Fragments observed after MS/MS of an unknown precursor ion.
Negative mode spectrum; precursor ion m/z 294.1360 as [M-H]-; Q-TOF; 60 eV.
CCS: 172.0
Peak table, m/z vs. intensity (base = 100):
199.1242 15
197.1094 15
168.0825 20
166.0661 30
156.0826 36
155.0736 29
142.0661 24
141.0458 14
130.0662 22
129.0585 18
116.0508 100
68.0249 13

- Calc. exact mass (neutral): 295.1433
- Assign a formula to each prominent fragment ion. 168.0825 C12H10N-; 166.0661 C12H8N-; 156.0826 C11H10N-; 155.0736 C11H9N-; 142.0661 C10H8N-; 130.0662 C9H8N-; 129.0585 C9H7N-; 116.0508 C8H6N-
- Which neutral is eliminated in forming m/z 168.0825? C4H6N4O
- Formula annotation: C16H17N5O
- Moieties: amide, benzene ring, indole, piperidine
- Inferred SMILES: O=C(c1c[nH]nn1)N1CCCCC1c1cc2ccccc2[nH]1
